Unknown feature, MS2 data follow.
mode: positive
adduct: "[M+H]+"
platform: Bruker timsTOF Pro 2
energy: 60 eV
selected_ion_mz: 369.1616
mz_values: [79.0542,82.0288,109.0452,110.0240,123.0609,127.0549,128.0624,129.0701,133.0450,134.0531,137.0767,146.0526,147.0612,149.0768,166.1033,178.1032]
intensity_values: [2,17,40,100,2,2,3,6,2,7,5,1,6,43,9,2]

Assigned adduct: [M+H]+. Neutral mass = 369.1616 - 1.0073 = 368.1543 Da.
Of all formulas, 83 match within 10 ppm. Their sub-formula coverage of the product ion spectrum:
C18H22F2N2O4 -1.2 ppm, 99%
C12H23F2N6O3P +1.6 ppm, 99%
C21H21FN2O3 +1.9 ppm, 99%
C11H19F3N8O3 +3.0 ppm, 96%
C15H22FN6O2P +4.7 ppm, 99%
The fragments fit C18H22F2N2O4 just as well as C21H21FN2O3, but the true formula is C21H21FN2O3 (+1.9 ppm, RDBE 12).
Main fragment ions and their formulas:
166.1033 C10H13FN+, loss of C11H9NO3
149.0768 C10H10F+, loss of C11H12N2O3
134.0531 C9H7F+, loss of C12H15N2O3
129.0701 C10H9+, loss of C11H13FN2O3
110.0240 C5H4NO2+, loss of C16H18FNO
109.0452 C7H6F+, loss of C14H16N2O3; fluorobenzyl
82.0288 C4H4NO+, loss of C17H18FNO2
Give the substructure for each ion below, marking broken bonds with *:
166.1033 *N1CCc2cc(F)ccc2C1C
149.0768 *CCc1cc(F)ccc1C(*)C
134.0531 *Cc1cc(F)ccc1C(*)C
109.0452 *Cc1cc(F)ccc1*
Best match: CC1c2ccc(F)cc2CCN1C(=O)CN1C(=O)C2C3C=CC(C3)C2C1=O [C21H21FN2O3]
